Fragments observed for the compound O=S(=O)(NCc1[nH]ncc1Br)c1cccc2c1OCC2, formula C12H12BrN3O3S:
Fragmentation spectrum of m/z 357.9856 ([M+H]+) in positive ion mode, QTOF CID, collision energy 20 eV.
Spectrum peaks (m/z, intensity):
|mz|I|ion|
|-----|-----|-----|
|158.9555|100|C4H4BrN2+|
|183.0105|11|C8H7O3S+|
|276.9975|18||
|279.0145|4||
|340.9595|29|C12H10BrN2O3S+|
|357.9873|10|C12H13BrN3O3S+|
CCS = 172.1
